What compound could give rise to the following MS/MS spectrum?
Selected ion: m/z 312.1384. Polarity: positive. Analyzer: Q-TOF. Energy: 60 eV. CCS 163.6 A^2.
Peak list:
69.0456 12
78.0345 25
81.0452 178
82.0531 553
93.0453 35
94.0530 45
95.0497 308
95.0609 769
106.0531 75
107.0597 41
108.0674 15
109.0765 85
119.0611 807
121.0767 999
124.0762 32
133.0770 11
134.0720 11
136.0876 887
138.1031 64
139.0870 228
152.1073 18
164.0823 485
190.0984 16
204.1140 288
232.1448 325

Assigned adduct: [M+H]+. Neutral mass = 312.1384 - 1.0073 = 311.1311 Da.
Formula: C14H21N3O3S, +2.4 ppm, RDBE 6 (one of 33 candidates at 10 ppm).
Main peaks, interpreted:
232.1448 C13H18N3O+, loss of CH4O2S
164.0823 C8H10N3O+, loss of C6H12O2S
136.0876 C7H10N3+, loss of C7H12O3S
121.0767 C7H9N2+, loss of C7H13NO3S
119.0611 C7H7N2+, loss of C7H15NO3S
95.0609 C5H7N2+, loss of C9H15NO3S
82.0531 C4H6N2+, loss of C10H16NO3S
Structural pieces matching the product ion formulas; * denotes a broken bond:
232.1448 *C1(C(=O)NC2CCc3nccn3C2)CCCC1
164.0823 *C(=O)NC1CCc2nccn2C1
136.0876 *NC1CCc2nccn2C1
121.0767 *C1CCc2nccn2C1
The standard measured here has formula C14H21N3O3S and structure n12ccnc1CCC(NC(=O)C1(S(C)(=O)=O)CCCC1)C2.
